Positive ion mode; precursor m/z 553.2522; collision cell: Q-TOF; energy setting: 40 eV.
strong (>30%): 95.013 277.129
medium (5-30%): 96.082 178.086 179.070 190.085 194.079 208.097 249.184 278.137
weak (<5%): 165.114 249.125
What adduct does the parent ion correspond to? [2M+H]+. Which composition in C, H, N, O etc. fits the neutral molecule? C13H16N4O3. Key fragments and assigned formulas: 277.129 C13H17N4O3+, 178.086 C10H12NO2+, 95.013 C5H3O2+. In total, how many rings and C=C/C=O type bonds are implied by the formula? 8. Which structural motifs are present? amide, alcohol, piperidine, furan. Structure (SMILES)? O=C(c1ccoc1)N1CCCC(O)(Cn2ccnn2)C1.
